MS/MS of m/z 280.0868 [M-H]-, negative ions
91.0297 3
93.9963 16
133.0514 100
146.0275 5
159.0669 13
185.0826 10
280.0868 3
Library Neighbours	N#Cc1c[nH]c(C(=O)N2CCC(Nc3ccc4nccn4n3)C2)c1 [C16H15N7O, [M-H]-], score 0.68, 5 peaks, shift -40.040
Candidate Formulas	C9H17FN3O4P (0.0 ppm), C11H15N5O2S (-2.0 ppm), C6H15F4N5OS (+2.6 ppm), C10H19NO6S (+2.7 ppm); 13 CHNOPSFCl formulas within 5 ppm
Formula	C11H15N5O2S
Precursor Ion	C11H14N5O2S-
Fragments	159.0669 C8H7N4-, 133.0514 C6H5N4-, 93.9963 CH4NO2S-
Rdbe	7
Smiles	CS(=O)(=O)NC1CC(Nc2ncnc3[nH]ccc23)C1
Instrument	Orbitrap ID-X
Collision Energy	NCE 30%
